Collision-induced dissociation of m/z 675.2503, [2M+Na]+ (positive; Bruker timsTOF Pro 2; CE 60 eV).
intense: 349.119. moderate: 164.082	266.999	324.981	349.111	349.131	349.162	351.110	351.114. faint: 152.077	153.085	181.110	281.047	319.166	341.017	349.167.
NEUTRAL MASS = 326.1300
FORMULA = C15H22N2O4S
SMILES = CNS(=O)(=O)c1ccc(CCC(=O)NCC2CCOC2)cc1
